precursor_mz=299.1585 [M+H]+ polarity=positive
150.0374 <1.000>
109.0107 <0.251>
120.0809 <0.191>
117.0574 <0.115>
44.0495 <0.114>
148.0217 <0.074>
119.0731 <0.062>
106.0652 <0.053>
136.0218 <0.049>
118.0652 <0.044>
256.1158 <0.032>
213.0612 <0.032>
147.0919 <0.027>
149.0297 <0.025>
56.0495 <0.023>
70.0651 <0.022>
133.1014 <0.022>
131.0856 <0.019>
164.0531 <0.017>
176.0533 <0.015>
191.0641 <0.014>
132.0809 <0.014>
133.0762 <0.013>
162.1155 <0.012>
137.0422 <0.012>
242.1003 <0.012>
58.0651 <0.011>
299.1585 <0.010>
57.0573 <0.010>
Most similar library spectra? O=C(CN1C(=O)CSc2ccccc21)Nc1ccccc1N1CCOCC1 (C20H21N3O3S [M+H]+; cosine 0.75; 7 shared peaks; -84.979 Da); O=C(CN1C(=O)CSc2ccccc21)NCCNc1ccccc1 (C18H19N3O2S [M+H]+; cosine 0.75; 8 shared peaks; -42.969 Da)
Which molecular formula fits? C18H22N2S
Any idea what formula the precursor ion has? C18H23N2S+
Predicted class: Piperazines
2D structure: Cc1ccc(Sc2ccccc2N2CCNCC2)c(C)c1
Compound: Vortioxetine
Instrument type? Orbitrap ID-X
Energy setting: NCE 45%
